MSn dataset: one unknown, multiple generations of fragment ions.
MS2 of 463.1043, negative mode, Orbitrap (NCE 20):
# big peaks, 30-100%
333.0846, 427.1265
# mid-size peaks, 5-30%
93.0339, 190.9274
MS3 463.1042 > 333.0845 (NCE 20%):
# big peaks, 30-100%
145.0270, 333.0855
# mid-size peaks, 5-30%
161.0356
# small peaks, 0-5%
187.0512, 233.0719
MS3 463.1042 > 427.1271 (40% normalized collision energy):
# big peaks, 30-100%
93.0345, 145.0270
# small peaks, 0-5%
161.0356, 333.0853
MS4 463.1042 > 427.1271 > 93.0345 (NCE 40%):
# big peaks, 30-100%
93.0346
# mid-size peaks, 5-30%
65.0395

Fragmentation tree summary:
C23H19ClF3N2O3- -(ClH)-> C23H18F3N2O3- -(C17H13F3N2O2)-> C6H5O-
- Determine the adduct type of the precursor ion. [M+Cl]-
- Which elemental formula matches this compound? C23H19F3N2O3
- SMILES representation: N(C(=O)c1ccccc1C(F)(F)F)c1ccccc1C(=O)NCCOc1ccccc1
